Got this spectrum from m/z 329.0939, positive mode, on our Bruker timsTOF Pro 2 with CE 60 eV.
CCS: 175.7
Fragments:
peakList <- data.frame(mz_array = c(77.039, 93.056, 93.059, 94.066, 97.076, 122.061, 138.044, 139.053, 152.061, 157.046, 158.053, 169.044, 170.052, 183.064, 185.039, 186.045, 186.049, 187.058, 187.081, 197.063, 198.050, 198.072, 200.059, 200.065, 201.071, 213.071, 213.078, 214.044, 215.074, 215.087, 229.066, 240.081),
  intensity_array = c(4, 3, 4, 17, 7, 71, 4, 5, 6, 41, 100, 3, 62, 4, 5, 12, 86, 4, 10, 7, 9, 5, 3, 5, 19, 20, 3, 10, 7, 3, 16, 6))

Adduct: [M+H-NH3]+
Formula: C17H16FN3O4
Smiles: COc1ccc(-c2ccc(C(=O)NC(C(N)=O)C(N)=O)c(F)c2)cc1
